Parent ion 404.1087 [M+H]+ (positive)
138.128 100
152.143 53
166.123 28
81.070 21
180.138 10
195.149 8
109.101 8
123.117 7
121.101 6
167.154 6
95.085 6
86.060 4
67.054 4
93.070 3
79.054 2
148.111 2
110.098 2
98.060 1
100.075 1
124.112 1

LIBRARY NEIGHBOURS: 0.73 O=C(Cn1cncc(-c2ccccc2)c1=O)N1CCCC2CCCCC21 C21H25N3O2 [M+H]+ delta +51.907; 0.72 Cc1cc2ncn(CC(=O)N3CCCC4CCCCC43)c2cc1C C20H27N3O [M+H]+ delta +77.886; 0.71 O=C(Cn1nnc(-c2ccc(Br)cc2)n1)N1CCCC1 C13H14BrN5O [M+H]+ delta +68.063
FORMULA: C18H22BrN5O
SMILES: O=C(Cn1nnc(-c2ccc(Br)cc2)n1)N1CCC2CCCCC2C1
INSTRUMENT: Bruker timsTOF Pro 2
COLLISION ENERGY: 40 eV
CCS: 198.1
